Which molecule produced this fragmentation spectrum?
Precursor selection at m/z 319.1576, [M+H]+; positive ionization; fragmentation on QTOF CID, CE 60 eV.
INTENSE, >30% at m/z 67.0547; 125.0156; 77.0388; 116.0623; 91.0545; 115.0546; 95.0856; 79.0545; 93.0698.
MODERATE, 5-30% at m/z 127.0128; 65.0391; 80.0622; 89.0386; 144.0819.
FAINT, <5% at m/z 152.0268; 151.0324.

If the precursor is [M+H]+, then M = 319.1576 - 1.0073 = 318.1503 Da.
Formula: C18H23ClN2O, +1.4 ppm, RDBE 8 (one of 37 candidates at 10 ppm).
Given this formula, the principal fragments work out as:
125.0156 C7H6Cl+, loss of C11H18N2O; chlorobenzyl
116.0623 C9H8+, loss of C9H16ClN2O
115.0546 C9H7+, loss of C9H17ClN2O
95.0856 C7H11+, loss of C11H13ClN2O
91.0545 C7H7+, loss of C11H17ClN2O
77.0388 C6H5+, loss of C12H19ClN2O; phenyl
67.0547 C5H7+, loss of C13H17ClN2O
Annotation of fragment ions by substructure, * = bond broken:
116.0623 *c1cccc(C2(*)CC2)c1
115.0546 *c1cccc(C2(*)CC2)c1
95.0856 *C(C1CC1)C1CC1
77.0388 *c1cccc(*)c1
Compound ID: 2-{[1-(3-chlorophenyl)cyclopropyl]amino}-N-(dicyclopropylmethyl)acetamide; molecular formula C18H23ClN2O; SMILES O=C(CNC1(c2cccc(Cl)c2)CC1)NC(C1CC1)C1CC1
